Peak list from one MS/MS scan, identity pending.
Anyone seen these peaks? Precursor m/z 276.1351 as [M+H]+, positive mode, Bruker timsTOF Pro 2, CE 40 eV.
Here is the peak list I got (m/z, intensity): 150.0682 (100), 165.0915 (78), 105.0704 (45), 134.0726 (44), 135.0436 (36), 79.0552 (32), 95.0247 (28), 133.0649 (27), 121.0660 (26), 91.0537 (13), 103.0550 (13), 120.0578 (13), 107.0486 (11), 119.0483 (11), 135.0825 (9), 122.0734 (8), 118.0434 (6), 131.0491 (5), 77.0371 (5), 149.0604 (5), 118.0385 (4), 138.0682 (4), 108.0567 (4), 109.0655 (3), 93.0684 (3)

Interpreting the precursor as [M+H]+ gives M = 276.1351 - 1.0073, i.e. 275.1278 Da.
Filtering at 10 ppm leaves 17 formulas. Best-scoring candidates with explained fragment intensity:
C11H18FN3O4 -1.1 ppm, 72%
C12H22NO4P -3.0 ppm, 74%
C14H17N3O3 +3.0 ppm, 98%
C8H18N7O2P +6.8 ppm, 98%
Parsimony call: C14H17N3O3 (+3.0 ppm, RDBE 8) beats C8H18N7O2P, which covers the fragments equally but needs more heteroatom kinds.
Given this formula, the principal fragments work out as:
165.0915 C10H13O2+, loss of C4H5N3O
135.0436 C8H7O2+, loss of C6H11N3O
133.0649 C9H9O+, loss of C5H9N3O2
121.0660 C8H9O+, loss of C6H9N3O2; methoxybenzyl
105.0704 C8H9+, loss of C6H9N3O3
103.0550 C8H7+, loss of C6H11N3O3
95.0247 C4H3N2O+, loss of C10H15NO2
91.0537 C7H7+, loss of C7H11N3O3; benzyl/tropylium
79.0552 C6H7+, loss of C8H11N3O3
Assigned: N-[2-(3,4-dimethoxyphenyl)ethyl]-1H-pyrazole-3-carboxamide / C14H17N3O3 / COc1ccc(CCNC(=O)c2cc[nH]n2)cc1OC
